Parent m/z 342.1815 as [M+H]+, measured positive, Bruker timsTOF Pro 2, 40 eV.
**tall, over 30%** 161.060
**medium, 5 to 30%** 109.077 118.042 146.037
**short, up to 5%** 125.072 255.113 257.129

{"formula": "C19H23N3O3", "smiles": "COc1ccc2oc(CNC3CCOC3c3cnn(C)c3C)cc2c1"}
